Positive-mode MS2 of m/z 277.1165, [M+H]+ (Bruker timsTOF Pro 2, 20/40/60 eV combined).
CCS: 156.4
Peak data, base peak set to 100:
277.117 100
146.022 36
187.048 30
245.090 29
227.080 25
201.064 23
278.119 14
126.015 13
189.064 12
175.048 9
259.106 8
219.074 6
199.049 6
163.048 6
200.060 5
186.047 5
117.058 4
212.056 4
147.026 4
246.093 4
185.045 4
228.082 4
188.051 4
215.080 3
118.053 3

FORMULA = C12H15F3N2O2
SMILES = COC1CC(CO)N(c2cc(C(F)(F)F)ccn2)C1
